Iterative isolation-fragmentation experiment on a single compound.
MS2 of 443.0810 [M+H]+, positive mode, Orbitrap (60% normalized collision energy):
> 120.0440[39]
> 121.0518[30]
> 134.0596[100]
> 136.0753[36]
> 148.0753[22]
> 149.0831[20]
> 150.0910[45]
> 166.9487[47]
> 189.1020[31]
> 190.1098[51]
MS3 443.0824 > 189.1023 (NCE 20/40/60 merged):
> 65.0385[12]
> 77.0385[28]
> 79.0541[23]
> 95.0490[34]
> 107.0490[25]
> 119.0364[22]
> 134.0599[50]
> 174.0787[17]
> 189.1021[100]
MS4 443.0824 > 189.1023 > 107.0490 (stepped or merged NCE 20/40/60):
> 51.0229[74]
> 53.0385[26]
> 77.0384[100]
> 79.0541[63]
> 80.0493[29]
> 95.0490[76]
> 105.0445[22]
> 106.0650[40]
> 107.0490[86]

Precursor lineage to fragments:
C19H20BrN6O2+ -(C8H7BrN4O)-> C11H13N2O+ -(C4H6N2)-> C7H7O+
Predicted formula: C19H19BrN6O2
Elucidated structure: COc1ccccc1N1CCN(C(=O)c2nnn(-c3ccc(Br)cc3)n2)CC1
